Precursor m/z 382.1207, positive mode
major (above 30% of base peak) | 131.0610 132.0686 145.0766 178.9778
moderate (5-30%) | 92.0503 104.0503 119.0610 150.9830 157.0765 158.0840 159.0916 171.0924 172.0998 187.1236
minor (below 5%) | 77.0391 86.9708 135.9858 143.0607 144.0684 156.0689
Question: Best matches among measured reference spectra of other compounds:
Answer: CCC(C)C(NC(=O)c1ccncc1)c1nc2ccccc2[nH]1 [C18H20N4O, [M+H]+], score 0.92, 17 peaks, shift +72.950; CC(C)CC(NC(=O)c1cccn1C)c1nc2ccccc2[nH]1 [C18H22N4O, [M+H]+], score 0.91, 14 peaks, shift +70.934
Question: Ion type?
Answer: [M+H]+
Question: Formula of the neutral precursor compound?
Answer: C18H18F3N3OS
Question: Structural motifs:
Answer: amide, benzene ring, thiophene, imidazole, trifluoromethyl
Question: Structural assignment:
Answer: c12ccccc1[nH]c(C(NC(=O)c1cscc1C(F)(F)F)C(C)CC)n2
Question: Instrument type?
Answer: Bruker timsTOF Pro 2
Question: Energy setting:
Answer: 60 eV
Question: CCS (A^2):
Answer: 185.4
